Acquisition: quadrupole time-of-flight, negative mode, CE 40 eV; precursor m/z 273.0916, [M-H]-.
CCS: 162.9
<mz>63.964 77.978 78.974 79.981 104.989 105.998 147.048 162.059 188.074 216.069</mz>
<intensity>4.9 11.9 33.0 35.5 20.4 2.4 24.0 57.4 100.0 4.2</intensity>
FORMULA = C11H18N2O4S
SMILES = CN1C(=O)CC(NS(=O)(=O)CC2CCCC2)C1=O
